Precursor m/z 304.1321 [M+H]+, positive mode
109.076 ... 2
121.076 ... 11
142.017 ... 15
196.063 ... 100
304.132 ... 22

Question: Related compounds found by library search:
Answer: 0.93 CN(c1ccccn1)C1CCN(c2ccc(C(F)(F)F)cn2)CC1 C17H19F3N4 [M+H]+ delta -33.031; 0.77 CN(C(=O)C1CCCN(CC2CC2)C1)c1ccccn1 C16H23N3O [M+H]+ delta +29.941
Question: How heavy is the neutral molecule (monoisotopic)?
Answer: 303.1251
Question: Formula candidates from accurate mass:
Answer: C10H23FNO6P (+0.4 ppm), C10H23F2N3OS2 (-0.8 ppm), C15H18ClN5 (-0.8 ppm), C20H17NO2 (-3.6 ppm), C11H24F2NO2PS (+4.9 ppm); 20 CHNOPSFCl formulas within 5 ppm
Question: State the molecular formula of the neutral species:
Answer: C15H18ClN5
Question: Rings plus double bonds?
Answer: 9
Question: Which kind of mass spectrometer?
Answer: Orbitrap ID-X
Question: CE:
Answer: NCE 20
